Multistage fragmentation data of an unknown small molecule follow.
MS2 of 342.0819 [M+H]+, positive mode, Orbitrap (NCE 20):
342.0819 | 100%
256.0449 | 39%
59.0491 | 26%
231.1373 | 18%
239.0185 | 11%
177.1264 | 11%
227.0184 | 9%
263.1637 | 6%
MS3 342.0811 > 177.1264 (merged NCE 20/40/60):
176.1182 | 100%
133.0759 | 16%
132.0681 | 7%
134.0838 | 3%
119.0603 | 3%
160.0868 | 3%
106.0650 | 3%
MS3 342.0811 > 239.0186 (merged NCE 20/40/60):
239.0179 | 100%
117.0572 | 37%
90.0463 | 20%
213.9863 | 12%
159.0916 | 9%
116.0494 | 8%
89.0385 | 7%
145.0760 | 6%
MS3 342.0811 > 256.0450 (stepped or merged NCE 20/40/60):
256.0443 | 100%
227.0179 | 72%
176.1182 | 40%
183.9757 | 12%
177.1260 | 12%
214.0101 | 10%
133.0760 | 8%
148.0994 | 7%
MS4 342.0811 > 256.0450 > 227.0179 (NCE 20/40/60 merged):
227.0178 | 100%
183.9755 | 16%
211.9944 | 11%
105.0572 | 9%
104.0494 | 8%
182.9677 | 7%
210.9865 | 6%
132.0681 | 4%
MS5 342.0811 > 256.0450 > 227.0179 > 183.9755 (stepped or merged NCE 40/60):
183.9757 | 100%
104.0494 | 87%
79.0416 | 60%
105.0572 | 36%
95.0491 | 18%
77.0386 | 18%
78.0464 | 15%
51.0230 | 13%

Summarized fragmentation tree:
C14H21BrN3O2+ -(C4H9NO2)-> C10H12BrN2+
C14H21BrN3O2+ -(C4H6O2)-> C10H15BrN3+ -(CH3N)-> C9H12BrN2+ -(C2H5N)-> C7H7BrN+
formula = C14H20BrN3O2
name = 1-[5-bromo-8-(dimethylamino)-1,2,3,4-tetrahydro-2,7-naphthyridin-2-yl]-2-methoxypropan-1-one
smiles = COC(C)C(=O)N1CCc2c(Br)cnc(N(C)C)c2C1
